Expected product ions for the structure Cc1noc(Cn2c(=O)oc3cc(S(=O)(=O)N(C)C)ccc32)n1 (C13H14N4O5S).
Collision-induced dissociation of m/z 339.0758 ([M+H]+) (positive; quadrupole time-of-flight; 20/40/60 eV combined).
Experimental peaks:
strong (>30%): 294.018 246.052 230.057 133.040
medium (5-30%): 339.076 296.017 189.031 161.035 119.037 117.045 106.029 105.045 97.039 90.034 83.024 78.034
